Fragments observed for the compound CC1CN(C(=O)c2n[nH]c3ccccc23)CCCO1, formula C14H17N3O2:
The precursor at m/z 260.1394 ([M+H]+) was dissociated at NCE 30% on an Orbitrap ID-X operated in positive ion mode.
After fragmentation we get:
MZ: 70.065 72.081 86.060 98.096 116.107 145.040 159.092 163.050 174.066 202.097 203.081 260.139
INTENSITY: 6 8 3 32 46 100 15 67 5 17 3 27
